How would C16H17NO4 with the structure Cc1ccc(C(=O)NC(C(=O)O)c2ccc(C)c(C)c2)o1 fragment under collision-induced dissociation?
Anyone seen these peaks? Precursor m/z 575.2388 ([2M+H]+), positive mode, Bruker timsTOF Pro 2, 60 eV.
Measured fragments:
- major [> 30 %]: 163.076
- moderate [5–30 %]: 107.086 / 109.028 / 121.064 / 135.081
